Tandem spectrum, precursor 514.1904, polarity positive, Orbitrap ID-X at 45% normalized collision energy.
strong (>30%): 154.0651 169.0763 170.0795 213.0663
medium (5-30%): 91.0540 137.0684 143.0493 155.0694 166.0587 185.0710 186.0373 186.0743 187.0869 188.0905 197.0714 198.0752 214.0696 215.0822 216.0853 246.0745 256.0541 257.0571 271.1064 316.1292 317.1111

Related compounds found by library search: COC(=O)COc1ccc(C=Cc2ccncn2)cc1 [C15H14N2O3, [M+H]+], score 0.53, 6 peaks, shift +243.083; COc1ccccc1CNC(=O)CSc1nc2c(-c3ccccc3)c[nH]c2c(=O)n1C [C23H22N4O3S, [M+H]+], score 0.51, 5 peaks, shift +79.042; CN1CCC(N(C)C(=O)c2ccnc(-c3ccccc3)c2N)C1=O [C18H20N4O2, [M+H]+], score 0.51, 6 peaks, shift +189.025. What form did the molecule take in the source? [M+Na]+. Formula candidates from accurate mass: C18H33F4N5O2S2 (0.0 ppm), C22H29N5O8 (-0.9 ppm), C18H40Cl2N5O2PS (-1.1 ppm), C20H29ClF3N7O2 (-2.4 ppm), C16H30F4N7O4P (-4.3 ppm); 123 CHNOPSFCl formulas within 5 ppm. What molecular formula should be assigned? C22H29N5O8. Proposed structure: CCOC(=O)C=CC(=O)N(CC(N)=O)NC(=O)C(C)NC(=O)C(C)NC(=O)OCc1ccccc1.
